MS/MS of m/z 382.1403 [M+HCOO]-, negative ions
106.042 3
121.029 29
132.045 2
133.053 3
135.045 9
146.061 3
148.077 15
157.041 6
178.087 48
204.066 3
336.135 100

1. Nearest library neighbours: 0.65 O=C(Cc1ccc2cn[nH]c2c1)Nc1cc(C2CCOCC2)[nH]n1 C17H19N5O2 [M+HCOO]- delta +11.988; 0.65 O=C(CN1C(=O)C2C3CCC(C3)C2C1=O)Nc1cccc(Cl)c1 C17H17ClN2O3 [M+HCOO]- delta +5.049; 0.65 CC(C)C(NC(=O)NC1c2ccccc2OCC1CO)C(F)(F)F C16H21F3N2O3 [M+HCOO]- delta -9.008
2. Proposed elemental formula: C19H19N3O3
3. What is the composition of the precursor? C20H20N3O5-
4. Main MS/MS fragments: 336.135 C19H18N3O3-, 178.087 C10H12NO2-, 121.029 C7H5O2-
5. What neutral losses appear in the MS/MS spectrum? CH2O2 (formic acid from the adduct) to 336.135
6. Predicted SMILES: N#Cc1cccc(CNC(=O)N2CCOC(c3cccc(O)c3)C2)c1
7. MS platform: Bruker timsTOF Pro 2
8. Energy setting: stepped 20/40/60 eV
9. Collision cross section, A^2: 200.1
